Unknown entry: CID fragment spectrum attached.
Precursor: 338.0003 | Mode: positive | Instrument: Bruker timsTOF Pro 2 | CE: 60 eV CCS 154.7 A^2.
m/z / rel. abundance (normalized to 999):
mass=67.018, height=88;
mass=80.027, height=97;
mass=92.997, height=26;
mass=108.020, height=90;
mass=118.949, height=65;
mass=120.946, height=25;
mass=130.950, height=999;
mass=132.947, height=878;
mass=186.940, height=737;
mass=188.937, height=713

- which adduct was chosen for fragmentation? [M+H-NH3]+
- Monoisotopic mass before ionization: 354.0191
- Proposed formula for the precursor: C12H12BrF3NO2+
- m/z 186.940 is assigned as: C6H4BrO2+
- MolecularFormula: C12H14BrF3N2O2
- What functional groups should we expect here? amide; primary amine; piperidine; furan; trifluoromethyl; aryl bromide
- In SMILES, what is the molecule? Cc1cc(Br)oc1C(=O)N1CC(N)CCC1C(F)(F)F
